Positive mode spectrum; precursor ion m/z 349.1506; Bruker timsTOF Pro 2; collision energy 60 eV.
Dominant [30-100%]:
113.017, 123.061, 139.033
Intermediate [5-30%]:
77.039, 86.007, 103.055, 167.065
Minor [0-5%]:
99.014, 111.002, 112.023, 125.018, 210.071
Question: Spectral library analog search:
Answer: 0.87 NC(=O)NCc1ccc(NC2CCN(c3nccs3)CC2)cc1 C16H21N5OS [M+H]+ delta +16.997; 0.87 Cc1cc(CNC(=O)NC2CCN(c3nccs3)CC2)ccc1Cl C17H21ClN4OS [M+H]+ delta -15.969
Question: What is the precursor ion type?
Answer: [M+H]+
Question: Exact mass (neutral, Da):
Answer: 348.1420
Question: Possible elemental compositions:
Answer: C17H21FN4OS (+3.8 ppm), C15H25ClN2O5 (-5.4 ppm), C16H20F4N2O2 (-7.9 ppm); 69 CHNOPSFCl formulas within 10 ppm
Question: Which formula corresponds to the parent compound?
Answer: C17H21FN4OS
Question: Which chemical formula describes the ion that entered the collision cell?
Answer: C17H22FN4OS+
Question: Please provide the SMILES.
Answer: Cc1ccc(CNC(=O)NC2CCN(c3nccs3)CC2)cc1F
